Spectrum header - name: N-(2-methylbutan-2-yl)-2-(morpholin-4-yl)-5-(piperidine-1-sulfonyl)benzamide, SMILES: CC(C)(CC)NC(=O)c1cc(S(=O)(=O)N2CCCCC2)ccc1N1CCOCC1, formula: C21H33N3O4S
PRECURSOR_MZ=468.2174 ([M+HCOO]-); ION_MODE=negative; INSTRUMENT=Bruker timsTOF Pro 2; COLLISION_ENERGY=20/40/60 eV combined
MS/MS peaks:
DOMINANT [>30%]:
422.212	240.071	353.154
INTERMEDIATE [5-30%]:
155.989	205.110	468.217
MINOR [<5%]:
279.117	305.095
